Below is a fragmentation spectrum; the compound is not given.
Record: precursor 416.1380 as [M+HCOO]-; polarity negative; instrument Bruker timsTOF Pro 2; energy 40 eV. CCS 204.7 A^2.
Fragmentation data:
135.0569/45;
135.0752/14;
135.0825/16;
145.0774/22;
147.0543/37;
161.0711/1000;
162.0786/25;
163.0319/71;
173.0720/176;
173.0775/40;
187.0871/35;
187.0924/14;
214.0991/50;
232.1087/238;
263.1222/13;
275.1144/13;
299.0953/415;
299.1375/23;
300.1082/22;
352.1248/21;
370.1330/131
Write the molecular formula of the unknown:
C20H22ClN3O2
Which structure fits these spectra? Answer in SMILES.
NC(=O)CCNC(=O)c1cccc(NC2CC(c3ccccc3Cl)C2)c1
